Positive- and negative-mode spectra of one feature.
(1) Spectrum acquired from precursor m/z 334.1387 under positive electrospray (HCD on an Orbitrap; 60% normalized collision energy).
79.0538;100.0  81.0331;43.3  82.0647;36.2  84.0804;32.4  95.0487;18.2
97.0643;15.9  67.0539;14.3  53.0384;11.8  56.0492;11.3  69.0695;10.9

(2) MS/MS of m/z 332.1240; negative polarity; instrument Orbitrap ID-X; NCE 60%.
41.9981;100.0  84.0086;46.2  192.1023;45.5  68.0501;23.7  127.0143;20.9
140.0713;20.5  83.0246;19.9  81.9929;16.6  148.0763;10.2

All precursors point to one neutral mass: 333.1314 from 334.1387 as [M+H]+; 333.1313 from 332.1240 as [M-H]-.
FORMULA	C16H19N3O5
FRAGMENTS	from the [M-H]- precursor, 192.1023 C11H14NO2-; 127.0143 C4H3N2O3-; 84.0086 C3H2NO2-; 68.0501 C4H6N-; 41.9981 CNO-
SMILES	O=C(NC1C2CN(C(=O)c3coc(=O)[nH]3)CC21)C1CC2CCC1O2
